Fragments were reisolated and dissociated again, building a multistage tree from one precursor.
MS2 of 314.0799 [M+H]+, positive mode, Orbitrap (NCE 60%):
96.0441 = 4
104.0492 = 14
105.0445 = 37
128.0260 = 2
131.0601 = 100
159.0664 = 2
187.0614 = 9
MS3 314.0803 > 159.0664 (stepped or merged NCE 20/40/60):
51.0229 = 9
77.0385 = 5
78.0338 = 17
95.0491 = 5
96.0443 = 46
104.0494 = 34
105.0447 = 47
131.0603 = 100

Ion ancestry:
C15H13ClN5O+ -(C7H6ClNO)-> C8H7N4+
FORMULA: C15H12ClN5O
SMILES: O=C(Cc1nc(-c2ccccn2)n[nH]1)Nc1ccc(Cl)cc1
